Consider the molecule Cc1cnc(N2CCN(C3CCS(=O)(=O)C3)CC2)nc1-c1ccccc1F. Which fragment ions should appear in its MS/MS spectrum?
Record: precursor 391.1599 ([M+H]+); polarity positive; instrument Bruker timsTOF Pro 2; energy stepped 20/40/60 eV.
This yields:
large (over 30%): 230.109 [C13H13FN3+] / 391.161 [C19H24FN4O2S+]
medium (5 to 30%): 256.125 [C15H15FN3+] / 162.059 [C6H12NO2S+] / 204.094 [C11H11FN3+]
small (up to 5%): 135.061 / 187.067 [C11H8FN2+] / 216.094 [C12H11FN3+] / 228.094 [C13H11FN3+] / 258.141 [C15H17FN3+] / 188.082 / 133.045 / 189.083 [C11H10FN2+]
Ion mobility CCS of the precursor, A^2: 187.7
